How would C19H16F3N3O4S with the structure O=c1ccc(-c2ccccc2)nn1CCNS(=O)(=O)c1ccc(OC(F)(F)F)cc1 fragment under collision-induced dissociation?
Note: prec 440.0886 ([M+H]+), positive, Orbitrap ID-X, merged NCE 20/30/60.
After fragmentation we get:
{80.013, 2} | {123.035, 2} | {130.065, 5} | {144.081, 2} | {154.065, 3} | {158.060, 5} | {171.092, 6} | {173.071, 12} | {184.063, 3} | {189.027, 7} | {198.102, 6} | {199.086, 100} | {208.988, 8} | {213.090, 8} | {268.025, 4} | {440.088, 35}
